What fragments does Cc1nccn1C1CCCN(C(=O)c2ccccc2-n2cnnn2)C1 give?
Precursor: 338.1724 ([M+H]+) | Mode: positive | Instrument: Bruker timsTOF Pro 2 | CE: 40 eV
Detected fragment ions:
above 30% of base peak:
84.082 [C5H10N+]; 145.040 [C8H5N2O+]
5-30%:
83.061 [C4H7N2+]; 117.046 [C7H5N2+]
below 5%:
185.111; 228.113 [C13H14N3O+]
